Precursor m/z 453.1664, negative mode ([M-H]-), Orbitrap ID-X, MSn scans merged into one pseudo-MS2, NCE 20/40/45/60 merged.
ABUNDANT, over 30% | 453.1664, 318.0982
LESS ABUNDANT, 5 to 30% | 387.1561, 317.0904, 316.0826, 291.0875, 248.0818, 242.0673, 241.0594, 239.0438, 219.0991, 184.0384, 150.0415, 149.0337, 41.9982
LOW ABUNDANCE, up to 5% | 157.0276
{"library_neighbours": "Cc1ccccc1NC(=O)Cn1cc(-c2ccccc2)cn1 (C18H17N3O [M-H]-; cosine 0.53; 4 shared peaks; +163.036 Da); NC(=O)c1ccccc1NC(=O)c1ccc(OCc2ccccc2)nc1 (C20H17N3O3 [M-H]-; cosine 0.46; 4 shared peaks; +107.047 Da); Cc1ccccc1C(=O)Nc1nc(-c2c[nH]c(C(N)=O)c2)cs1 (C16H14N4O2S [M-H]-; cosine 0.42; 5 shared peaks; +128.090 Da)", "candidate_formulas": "C17H35Cl2F2N2O3P (+1.4 ppm), C25H22N6O3 (-3.7 ppm), C17H31FN4O5S2 (+3.7 ppm); 123 CHNOPSFCl formulas within 5 ppm", "formula": "C25H22N6O3", "name": "Tirabrutinib", "smiles": "CC#CC(=O)N1CCC(n2c(=O)n(-c3ccc(Oc4ccccc4)cc3)c3c(N)ncnc32)C1"}
